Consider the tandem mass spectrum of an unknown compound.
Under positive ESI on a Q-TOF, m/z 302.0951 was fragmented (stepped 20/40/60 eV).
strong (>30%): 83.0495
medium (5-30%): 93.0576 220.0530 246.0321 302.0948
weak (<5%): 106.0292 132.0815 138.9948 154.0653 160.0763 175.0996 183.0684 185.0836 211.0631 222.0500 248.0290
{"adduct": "[M+H]+", "precursor_ion": "C17H17ClNO2+", "formula": "C17H16ClNO2", "rdbe": "10", "groups": "amide, benzene ring, aryl chloride", "smiles": "c1ccc(NC(=O)C2CC2C)c(Oc2ccccc2Cl)c1"}
